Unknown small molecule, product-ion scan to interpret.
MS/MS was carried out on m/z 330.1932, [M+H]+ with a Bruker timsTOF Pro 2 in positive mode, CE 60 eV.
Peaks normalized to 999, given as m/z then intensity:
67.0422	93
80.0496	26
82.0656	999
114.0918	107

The [M+H]+ assignment implies a neutral mass of 330.1932 - 1.0073 = 329.1859 Da.
Mass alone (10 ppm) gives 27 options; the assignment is C17H23N5O2, error +2.3 ppm, RDBE 9.
Fragment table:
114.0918 C6H12NO+, loss of C11H12N4O
82.0656 C5H8N+, loss of C12H16N4O2
67.0422 C4H5N+, loss of C13H19N4O2
Rough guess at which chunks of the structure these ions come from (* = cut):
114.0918 *C1CC(OC)CN1C
82.0656 *C1CC(*)N(C)C1
Which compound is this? 5-{4-[(2S,4S)-4-methoxy-1-methylpyrrolidine-2-carbonyl]piperazin-1-yl}pyridine-2-carbonitrile, C17H23N5O2, SMILES COC1CC(C(=O)N2CCN(c3ccc(C#N)nc3)CC2)N(C)C1.
